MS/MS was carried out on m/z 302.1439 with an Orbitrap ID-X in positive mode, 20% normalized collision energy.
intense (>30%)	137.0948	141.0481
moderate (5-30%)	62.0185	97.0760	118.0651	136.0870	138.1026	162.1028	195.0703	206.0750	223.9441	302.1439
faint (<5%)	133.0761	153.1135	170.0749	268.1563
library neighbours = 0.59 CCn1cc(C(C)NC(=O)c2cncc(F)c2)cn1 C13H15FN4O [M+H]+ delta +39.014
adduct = [M+H]+
formula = C15H19N5S
fragments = 195.0703 C8H11N4S+, 153.1135 C7H13N4+, 138.1026 C7H12N3+, 137.0948 C7H11N3+, 136.0870 C7H10N3+
smiles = Cc1ccc(NC(=S)NN(C)c2nc(C)cnc2C)cc1
name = 2-(3,6-dimethyl-2-pyrazinyl)-2-methyl-N-(4-methylphenyl)hydrazinecarbothioamide
